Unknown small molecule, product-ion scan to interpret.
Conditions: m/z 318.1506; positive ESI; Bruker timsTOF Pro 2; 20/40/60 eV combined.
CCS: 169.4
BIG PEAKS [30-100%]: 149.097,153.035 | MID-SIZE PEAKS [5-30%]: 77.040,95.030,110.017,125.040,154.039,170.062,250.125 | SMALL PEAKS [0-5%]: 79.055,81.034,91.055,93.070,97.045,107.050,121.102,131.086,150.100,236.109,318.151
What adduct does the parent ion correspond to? [M+H]+. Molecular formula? C18H20FNO3. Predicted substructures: amide; methoxy; benzene ring; furan; aryl fluoride. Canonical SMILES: COc1cccc(C(=O)N2CCCCCC2c2ccco2)c1F.
